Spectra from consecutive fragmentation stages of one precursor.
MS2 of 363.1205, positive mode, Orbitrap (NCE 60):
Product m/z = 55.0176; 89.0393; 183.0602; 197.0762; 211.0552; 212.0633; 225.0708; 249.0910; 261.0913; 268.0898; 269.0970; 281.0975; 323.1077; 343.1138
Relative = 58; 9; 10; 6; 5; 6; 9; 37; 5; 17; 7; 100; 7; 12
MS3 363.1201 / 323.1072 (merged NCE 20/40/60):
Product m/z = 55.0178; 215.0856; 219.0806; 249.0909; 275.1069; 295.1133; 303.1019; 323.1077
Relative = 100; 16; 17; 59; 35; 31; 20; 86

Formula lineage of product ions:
C20H18F3O3+, minus F2H2 gives C20H16FO3+
ADDUCT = [M+H]+
FORMULA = C20H17F3O3
SMILES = O=C1CCCC2=C1C(c1ccccc1C(F)(F)F)C1=C(CCCC1=O)O2
NAME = 9-[2-(trifluoromethyl)phenyl]-3,4,5,6,7,9-hexahydro-1H-xanthene-1,8(2H)-dione
